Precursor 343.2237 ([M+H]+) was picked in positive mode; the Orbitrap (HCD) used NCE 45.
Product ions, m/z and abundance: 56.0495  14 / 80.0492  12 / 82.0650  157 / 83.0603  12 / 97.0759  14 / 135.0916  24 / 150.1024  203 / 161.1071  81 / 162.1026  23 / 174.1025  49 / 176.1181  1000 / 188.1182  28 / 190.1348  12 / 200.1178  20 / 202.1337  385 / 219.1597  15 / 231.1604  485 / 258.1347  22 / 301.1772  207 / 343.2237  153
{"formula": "C18H26N6O", "groups": "tertiary amine; aniline nitrogen; piperazine; pyrimidine", "smiles": "Cc1nc2c(c(N3CCN(Cc4nc(C(C)C)no4)CC3)n1)CCC2"}
